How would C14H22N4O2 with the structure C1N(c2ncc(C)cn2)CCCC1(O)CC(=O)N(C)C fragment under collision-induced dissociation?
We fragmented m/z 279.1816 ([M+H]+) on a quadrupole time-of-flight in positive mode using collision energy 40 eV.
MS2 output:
strong (>30%): 188.1189
medium (5-30%): 122.0717 110.0719
weak (<5%): 160.0873 173.0950 216.1133
